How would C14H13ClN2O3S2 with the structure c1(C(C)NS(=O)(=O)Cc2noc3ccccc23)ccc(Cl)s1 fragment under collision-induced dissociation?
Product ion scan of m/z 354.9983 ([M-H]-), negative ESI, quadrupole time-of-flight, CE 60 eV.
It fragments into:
> 63.9614; 8% O2S-
> 80.9795; 49% C4HS-
> 90.0343; 12% C6H4N-
> 96.0036; 18% C5H4S-
> 116.9560; 51% C4H2ClS-
> 117.0341; 13% C8H5O-
> 118.0293; 100% C7H4NO-
> 123.0145; 31% C6H5NS-
